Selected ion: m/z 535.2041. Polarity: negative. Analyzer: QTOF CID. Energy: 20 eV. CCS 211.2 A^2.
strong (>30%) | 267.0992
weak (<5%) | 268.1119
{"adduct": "[2M-H]-", "neutral_mass": "268.1059", "formula": "C12H16N2O5", "fragments": "267.0992 C12H15N2O5-"}
